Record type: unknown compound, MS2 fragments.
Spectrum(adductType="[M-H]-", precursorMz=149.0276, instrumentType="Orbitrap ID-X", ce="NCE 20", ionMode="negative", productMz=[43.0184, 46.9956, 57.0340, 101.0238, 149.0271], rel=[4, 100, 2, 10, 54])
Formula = C5H10O3S
Np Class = Fatty acids > Fatty Acids and Conjugates
Smiles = CSCCC(O)C(=O)O
Name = 2-Hydroxy-4-(methylthio)butyric acid
Reported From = Arabidopsis thaliana
